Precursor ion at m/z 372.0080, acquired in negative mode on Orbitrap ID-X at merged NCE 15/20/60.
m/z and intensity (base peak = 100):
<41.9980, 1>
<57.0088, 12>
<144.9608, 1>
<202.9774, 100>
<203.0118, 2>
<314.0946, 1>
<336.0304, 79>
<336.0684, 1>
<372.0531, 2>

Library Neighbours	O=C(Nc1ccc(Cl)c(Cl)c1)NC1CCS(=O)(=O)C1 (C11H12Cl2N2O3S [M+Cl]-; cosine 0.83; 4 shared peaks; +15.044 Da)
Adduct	[M+Cl]-
Neutral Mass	337.0385
Candidate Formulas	C15H13Cl2N3O2 (+0.3 ppm), C8H12ClF4N5OS (-0.4 ppm), C14H7N7O2S (+1.2 ppm), C19H12FNS2 (-2.7 ppm), C10H13Cl2F4N3O (+4.2 ppm); 51 CHNOPSFCl formulas within 5 ppm
Formula	C15H13Cl2N3O2
Smiles	Cc1cccc(NC(=O)NNC(=O)c2ccc(Cl)c(Cl)c2)c1
